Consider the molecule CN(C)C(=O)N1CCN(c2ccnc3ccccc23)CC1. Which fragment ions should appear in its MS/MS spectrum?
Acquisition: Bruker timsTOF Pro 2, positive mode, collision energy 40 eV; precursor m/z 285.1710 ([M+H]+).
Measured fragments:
141.1030 100 C7H13N2O+
171.0925 76 C11H11N2+
143.0738 38
72.0455 37 C3H6NO+
240.1141 31 C14H14N3O+
285.1718 19 C16H21N4O+
156.0698 16 C10H8N2+
157.0765 15 C10H9N2+
170.0846 10 C11H10N2+
130.0660 9 C9H8N+
212.1186 8 C13H14N3+
169.0773 7 C11H9N2+
171.0559 6
145.0788 6
140.1189 5 C7H14N3+
129.0580 4 C9H7N+
70.0658 2 C4H8N+
Collision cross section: 166.8
